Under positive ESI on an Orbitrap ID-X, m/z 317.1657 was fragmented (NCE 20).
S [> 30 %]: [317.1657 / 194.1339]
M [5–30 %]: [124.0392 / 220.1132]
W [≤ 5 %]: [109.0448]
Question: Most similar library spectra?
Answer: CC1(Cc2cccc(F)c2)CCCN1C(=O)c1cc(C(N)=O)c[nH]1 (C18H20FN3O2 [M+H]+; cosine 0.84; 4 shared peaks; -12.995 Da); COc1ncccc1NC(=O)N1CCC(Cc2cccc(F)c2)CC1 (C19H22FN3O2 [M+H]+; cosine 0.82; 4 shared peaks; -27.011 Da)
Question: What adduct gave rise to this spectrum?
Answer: [M+H]+
Question: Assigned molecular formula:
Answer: C18H21FN2O2
Question: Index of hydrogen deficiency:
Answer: 9
Question: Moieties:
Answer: amide; benzene ring; aryl fluoride
Question: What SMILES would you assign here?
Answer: Cc1cc(CC(=O)N2CCCC(c3ccc(F)cc3)CC2)no1
